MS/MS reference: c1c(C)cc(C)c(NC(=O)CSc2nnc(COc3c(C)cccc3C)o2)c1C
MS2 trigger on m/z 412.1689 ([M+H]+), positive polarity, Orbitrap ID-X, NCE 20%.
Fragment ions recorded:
| m/z | rel. int. | ion |
|---|---|---|
| 121.065 | 31 | C8H9O+ |
| 134.096 | 28 | C9H12N+ |
| 160.076 | 44 | C10H10NO+ |
| 177.115 | 18 | C11H15NO+ |
| 178.086 | 12 |  |
| 217.097 | 38 |  |
| 251.085 | 13 | C12H15N2O2S+ |
| 277.064 | 44 |  |
| 290.096 | 32 |  |
| 291.104 | 85 |  |
| 334.192 | 13 |  |
| 412.169 | 100 | C22H26N3O3S+ |
